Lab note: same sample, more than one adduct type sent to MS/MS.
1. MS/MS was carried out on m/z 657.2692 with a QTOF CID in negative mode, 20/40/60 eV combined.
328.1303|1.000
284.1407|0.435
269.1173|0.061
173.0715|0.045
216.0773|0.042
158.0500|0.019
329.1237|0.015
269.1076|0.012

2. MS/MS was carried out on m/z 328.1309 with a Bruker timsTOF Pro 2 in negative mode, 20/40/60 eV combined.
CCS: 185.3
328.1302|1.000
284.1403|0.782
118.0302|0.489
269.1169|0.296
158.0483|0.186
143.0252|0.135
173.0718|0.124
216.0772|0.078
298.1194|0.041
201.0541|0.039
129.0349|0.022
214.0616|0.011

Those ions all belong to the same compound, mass 329.1382 from 657.2692 as [2M-H]-, 329.1382 from 328.1309 as [M-H]-.
{"formula": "C17H19N3O4", "fragments": "from the [2M-H]- precursor, 328.1303 C17H18N3O4-; 284.1407 C16H18N3O2-; 216.0773 C11H10N3O2-; 173.0715 C10H9N2O-", "smiles": "COc1ccc(-c2cc(C(=O)N3CCC(C)(C(=O)O)C3)[nH]n2)cc1"}
